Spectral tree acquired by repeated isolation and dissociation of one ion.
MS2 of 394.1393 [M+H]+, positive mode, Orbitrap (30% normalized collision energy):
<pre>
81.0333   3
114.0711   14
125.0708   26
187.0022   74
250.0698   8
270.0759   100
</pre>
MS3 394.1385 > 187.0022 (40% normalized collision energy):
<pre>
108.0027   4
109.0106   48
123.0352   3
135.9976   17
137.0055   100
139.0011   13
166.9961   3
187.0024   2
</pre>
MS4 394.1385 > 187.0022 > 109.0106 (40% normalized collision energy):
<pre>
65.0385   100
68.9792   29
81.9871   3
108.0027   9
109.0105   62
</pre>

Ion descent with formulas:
C19H22F2N3O2S+ -(C11H17N3O)-> C8H5F2OS+ -(C2F2O)-> C6H5S+
Q: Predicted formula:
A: C19H21F2N3O2S
Q: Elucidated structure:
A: Cc1cc(OC2CCCN(C(=O)c3ccccc3SC(F)F)C2)nc(C)n1
